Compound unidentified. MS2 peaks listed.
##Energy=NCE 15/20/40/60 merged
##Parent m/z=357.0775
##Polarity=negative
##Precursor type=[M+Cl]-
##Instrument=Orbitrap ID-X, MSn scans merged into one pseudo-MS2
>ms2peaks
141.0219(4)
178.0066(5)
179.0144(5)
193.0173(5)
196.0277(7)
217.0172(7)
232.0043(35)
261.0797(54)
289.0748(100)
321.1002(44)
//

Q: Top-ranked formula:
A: C16H19ClN2O3
Q: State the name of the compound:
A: METHYL 8-CHLORO-4-[(3-METHYLBUTYL)AMINO]-2-OXO-1,2-DIHYDROQUINOLINE-3-CARBOXYLATE
Q: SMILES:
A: COC(=O)c1c(NCCC(C)C)c2cccc(Cl)c2[nH]c1=O
